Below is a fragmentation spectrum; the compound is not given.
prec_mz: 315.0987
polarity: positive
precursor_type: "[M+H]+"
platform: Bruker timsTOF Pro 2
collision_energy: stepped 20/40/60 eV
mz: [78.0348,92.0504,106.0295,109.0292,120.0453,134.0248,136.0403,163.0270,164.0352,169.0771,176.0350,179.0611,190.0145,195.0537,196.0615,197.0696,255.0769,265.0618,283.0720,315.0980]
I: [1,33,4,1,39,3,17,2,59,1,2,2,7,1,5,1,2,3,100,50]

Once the [M+H]+ adduct is accounted for, M = 315.0987 - 1.0073 = 314.0914 Da.
61 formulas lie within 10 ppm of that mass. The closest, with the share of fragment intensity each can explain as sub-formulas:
C9H14N8O3S +1.5 ppm, 100%
C16H14N2O5 +3.7 ppm, 99%
C14H16F2N2O2S +4.4 ppm, 99%
Rather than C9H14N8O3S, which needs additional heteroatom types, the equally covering C16H14N2O5 is selected (+3.7 ppm, RDBE 11).
Breaking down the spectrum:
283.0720 C15H11N2O4+, loss of methanol (CH4O)
196.0615 C9H10NO4+, loss of C7H5NO
190.0145 C9H4NO4+, loss of C7H11NO
164.0352 C8H6NO3+, loss of C8H9NO2
136.0403 C7H6NO2+, loss of C9H9NO3
120.0453 C7H6NO+, loss of C9H9NO4
92.0504 C6H6N+, loss of C10H9NO5
Fragments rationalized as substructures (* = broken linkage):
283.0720 *C(=O)c1cc2c(cc1NC(=O)Cc1cccnc1)OCO2
196.0615 *Nc1cc2c(cc1C(=O)OC)OCO2
190.0145 *C(=O)Nc1cc2c(cc1C(*)=O)OCO2
136.0403 *Nc1cc2c(cc1*)OCO2
Here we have methyl 6-[2-(pyridin-3-yl)acetamido]-1,3-dioxaindane-5-carboxylate, C16H14N2O5, whose SMILES is COC(=O)c1cc2c(cc1NC(=O)Cc1cccnc1)OCO2.
